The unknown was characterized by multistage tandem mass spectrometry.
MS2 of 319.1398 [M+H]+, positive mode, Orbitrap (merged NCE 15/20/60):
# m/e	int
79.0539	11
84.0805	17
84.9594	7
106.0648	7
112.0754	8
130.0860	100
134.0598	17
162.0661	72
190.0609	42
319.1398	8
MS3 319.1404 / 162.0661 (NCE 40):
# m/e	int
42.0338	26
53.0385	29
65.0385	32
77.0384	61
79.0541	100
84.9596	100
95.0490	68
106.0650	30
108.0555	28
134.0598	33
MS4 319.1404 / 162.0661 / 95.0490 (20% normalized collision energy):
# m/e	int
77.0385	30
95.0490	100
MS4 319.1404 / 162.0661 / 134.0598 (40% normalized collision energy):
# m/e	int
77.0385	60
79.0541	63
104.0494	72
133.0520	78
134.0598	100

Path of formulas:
C15H19N4O4+, minus C7H11NO3 gives C8H8N3O+, minus C2HN3 gives C6H7O+
C15H19N4O4+, minus C7H11NO3 gives C8H8N3O+, minus N2 gives C8H8NO+
formula: C15H18N4O4
smiles: Cc1nc2cc[nH]n2c(=O)c1CC(=O)N1CCCC(C(=O)O)C1
